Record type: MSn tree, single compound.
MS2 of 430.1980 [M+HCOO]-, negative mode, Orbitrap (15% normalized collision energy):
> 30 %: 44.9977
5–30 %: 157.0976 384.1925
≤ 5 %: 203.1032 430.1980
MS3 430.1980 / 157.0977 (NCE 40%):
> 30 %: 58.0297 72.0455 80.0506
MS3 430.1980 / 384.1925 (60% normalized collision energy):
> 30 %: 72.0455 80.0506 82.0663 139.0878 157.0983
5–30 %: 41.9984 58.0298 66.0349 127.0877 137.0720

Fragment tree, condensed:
C22H28N3O6-, minus C15H15NO4 gives C7H13N2O2-
C22H28N3O6-, minus CH2O2 gives C21H26N3O4-
1. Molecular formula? C21H27N3O4
2. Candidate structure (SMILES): c1cc(OC)c2ccccc2c1CCNC(=O)N1CC(O)C(CC(=O)NC)C1
